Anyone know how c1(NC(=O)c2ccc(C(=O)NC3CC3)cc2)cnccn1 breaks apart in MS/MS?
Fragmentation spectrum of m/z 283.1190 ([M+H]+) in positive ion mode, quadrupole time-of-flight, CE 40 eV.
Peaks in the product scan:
mz = 76.032; I = 0.03; annotation = C6H4+
mz = 77.038; I = 0.03; annotation = C6H5+
mz = 79.030; I = 0.03; annotation = C4H3N2+
mz = 103.018; I = 0.04; annotation = C7H3O+
mz = 104.026; I = 1.00; annotation = C5H2N3+
mz = 105.070; I = 0.05
mz = 115.054; I = 0.38
mz = 117.058; I = 0.10; annotation = C8H7N+
mz = 121.030; I = 0.03
mz = 131.037; I = 0.06
mz = 131.050; I = 0.03; annotation = C9H7O+
mz = 131.075; I = 0.03; annotation = C9H9N+
mz = 132.021; I = 0.34
mz = 132.081; I = 0.10; annotation = C9H10N+
mz = 133.065; I = 0.21
mz = 143.048; I = 0.05
mz = 145.053; I = 0.14
mz = 160.076; I = 0.81; annotation = C10H10NO+
mz = 188.071; I = 0.56; annotation = C11H10NO2+
mz = 198.067; I = 0.05; annotation = C11H8N3O+
